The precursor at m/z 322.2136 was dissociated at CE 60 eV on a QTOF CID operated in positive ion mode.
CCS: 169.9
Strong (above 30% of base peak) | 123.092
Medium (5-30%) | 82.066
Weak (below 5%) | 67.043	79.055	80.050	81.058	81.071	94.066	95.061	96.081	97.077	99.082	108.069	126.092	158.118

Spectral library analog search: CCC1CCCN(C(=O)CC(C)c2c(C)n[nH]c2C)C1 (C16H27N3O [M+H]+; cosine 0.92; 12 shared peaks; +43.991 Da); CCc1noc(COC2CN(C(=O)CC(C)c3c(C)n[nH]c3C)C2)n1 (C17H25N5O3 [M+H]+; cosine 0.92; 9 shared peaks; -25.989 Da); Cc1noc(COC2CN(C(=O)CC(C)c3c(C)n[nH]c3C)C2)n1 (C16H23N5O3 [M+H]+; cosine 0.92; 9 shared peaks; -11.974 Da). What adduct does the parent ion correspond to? [M+H]+. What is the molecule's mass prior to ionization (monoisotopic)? 321.2052. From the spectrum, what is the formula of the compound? C17H27N3O3. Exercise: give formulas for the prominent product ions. 123.092 C7H11N2+, 97.077 C5H9N2+, 82.066 C5H8N+, 81.071 C6H9+, 80.050 C5H6N+, 79.055 C6H7+, 67.043 C4H5N+. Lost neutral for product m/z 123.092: C10H17NO3. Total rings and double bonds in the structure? 6. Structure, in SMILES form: COC(=O)CC1CCN(C(=O)CC(C)c2c(C)n[nH]c2C)CC1.
